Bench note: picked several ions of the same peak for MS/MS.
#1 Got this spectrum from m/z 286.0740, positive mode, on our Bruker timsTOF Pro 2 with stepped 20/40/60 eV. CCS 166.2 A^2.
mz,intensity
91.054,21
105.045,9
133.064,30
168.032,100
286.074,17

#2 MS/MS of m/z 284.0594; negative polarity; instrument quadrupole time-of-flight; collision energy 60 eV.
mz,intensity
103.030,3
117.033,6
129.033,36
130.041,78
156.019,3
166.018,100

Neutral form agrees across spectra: 285.0667 from 286.0740 as [M+H]+; 285.0667 from 284.0594 as [M-H]-.
Question: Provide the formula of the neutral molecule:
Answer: C15H12ClN3O
Question: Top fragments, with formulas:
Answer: from the [M-H]- precursor, 166.018 C7H5ClN3-; 130.041 C7H4N3-; 117.033 C8H5O-
Question: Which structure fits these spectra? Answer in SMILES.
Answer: O=C(Cc1ccccc1)Nc1nc2c(Cl)cccc2[nH]1
